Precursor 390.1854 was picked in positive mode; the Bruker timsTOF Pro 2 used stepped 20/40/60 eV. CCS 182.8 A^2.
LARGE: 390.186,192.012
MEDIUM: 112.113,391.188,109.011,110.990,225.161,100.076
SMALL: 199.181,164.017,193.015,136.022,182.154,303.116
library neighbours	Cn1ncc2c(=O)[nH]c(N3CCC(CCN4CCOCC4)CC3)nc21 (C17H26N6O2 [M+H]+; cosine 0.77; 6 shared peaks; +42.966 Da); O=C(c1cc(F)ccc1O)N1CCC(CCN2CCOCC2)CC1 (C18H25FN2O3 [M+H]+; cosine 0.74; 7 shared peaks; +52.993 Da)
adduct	[M+H]+
candidate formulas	C20H27N3O3S (+2.1 ppm), C18H29F2N3S2 (+2.6 ppm), C12H31N5O5S2 (+3.8 ppm); 88 CHNOPSFCl formulas within 10 ppm
formula	C20H27N3O3S
fragments	225.161 C12H21N2O2+, 199.181 C11H23N2O+, 192.012 C9H6NO2S+, 112.113 C7H14N+, 100.076 C5H10NO+
diagnostic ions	100.076 = methylene-morpholinium
smiles	C1COCCN1CCC1CCN(C(=O)Cc2coc(-c3cccs3)n2)CC1
